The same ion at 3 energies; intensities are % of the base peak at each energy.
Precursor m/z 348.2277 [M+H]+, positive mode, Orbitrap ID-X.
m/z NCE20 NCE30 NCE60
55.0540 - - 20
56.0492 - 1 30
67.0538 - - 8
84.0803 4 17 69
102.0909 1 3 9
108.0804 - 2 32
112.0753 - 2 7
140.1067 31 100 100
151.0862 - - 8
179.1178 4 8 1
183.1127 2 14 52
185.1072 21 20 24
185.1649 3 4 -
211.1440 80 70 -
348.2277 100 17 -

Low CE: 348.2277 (C19H30N3O3+) most intense. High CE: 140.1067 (C8H14NO+) most intense.
fragments: 211.1440 C11H19N2O2+; 185.1072 C12H13N2+; 183.1127 C9H15N2O2+; 140.1067 C8H14NO+; 108.0804 C7H10N+; 84.0803 C5H10N+; 56.0492 C3H6N+; 55.0540 C4H7+
formula: C19H29N3O3
smiles: CCOc1ccccc1NC(=O)N1CCC(N2CCC(OC)C2)CC1
